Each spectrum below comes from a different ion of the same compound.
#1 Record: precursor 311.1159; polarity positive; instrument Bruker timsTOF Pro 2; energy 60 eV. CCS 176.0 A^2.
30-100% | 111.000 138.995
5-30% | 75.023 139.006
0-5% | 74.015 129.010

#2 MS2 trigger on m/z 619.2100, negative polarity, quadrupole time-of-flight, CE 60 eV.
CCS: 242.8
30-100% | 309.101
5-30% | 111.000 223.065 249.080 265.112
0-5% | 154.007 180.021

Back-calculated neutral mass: 310.1086 from 311.1159 as [M+H]+, 310.1086 from 619.2100 as [2M-H]-.
Formula	C15H19ClN2O3
Fragments	from the [M+H]+ precursor, 138.995 C7H4ClO+, 111.000 C6H4Cl+, 75.023 C6H3+, 74.015 C6H2+
Smiles	O=C(O)CCCN1CCN(C(=O)c2ccc(Cl)cc2)CC1
